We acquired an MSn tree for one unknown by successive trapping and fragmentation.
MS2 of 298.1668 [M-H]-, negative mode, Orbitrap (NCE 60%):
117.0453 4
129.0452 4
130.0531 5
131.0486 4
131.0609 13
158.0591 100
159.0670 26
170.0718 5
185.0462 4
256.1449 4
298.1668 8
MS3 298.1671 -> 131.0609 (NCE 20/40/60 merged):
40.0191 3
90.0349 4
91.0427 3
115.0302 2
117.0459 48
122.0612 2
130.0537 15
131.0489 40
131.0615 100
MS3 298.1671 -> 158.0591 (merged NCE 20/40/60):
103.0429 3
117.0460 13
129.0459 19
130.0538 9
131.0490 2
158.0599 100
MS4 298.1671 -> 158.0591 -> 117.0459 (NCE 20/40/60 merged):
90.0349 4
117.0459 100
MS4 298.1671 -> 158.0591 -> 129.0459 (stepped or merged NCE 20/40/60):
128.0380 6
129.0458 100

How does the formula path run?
C16H20N5O- -(C8H14NO)-> C8H6N4- -(CHN2)-> C7H5N2-
C16H20N5O- -(C8H14NO)-> C8H6N4- -(HN2)-> C8H5N2-
formula	C16H21N5O
smiles	O=C(CCC1CCNCC1)Nc1ccc(-c2ncn[nH]2)cc1
